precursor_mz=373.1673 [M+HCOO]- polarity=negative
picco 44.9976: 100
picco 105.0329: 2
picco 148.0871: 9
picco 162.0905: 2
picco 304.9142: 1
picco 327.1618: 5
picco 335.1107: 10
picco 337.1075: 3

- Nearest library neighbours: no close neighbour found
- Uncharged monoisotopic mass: 328.1699
- Molecular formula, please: C18H21FN4O
- Identify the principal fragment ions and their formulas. 327.1618 C18H20FN4O-; 148.0871 C8H10N3-
- Which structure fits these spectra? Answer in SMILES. O=C(NCc1ccc(F)cc1)N1C2CCC1CC(n1cccn1)C2
- MS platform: Orbitrap ID-X
- Energy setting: NCE 15/20/60 merged
